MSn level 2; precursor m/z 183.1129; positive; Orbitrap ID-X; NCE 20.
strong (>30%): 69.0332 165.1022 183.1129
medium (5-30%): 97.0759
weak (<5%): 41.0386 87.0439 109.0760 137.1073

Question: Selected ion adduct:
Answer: [M+H]+
Question: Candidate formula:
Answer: C9H14N2O2
Question: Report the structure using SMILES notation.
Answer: Cc1cc(C)n(CC(C)C(=O)O)n1
